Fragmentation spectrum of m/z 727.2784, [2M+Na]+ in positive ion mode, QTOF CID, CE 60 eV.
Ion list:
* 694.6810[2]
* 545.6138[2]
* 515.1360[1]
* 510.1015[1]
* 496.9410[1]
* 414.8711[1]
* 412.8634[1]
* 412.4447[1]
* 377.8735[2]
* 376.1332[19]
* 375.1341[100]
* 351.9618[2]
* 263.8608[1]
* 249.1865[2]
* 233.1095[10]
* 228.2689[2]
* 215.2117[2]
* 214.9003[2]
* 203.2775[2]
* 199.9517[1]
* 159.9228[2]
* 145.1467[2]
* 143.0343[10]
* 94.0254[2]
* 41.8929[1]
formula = C18H17FN6O
smiles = COC1CC(c2nnc3cnccn23)N(Cc2cc(F)ccc2C#N)C1
